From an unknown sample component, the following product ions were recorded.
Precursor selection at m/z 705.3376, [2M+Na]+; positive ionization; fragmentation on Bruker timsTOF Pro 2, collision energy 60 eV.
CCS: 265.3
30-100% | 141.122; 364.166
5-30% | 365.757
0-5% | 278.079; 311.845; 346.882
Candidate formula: C19H23N3O3. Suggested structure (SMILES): Cc1[nH]ncc1CCCNC(=O)C1CC1c1ccc2c(c1)OCCO2.
